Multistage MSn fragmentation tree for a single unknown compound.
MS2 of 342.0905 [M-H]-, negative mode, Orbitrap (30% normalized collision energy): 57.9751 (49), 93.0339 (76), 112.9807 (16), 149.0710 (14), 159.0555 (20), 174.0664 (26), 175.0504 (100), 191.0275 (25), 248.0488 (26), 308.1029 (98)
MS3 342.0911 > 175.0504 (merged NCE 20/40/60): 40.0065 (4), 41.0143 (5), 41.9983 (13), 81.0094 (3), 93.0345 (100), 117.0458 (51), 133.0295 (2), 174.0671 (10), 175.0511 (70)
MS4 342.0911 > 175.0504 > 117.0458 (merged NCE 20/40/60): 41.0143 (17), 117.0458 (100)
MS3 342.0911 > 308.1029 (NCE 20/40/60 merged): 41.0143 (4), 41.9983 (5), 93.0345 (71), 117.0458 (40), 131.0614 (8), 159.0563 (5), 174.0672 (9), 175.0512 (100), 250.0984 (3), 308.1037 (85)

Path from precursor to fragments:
C17H16N3O3S- -(H2S)-> C17H14N3O3-
{"formula": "C17H17N3O3S", "smiles": "Cc1ccc(C(=O)NNC(=S)NC(=O)COc2ccccc2)cc1"}
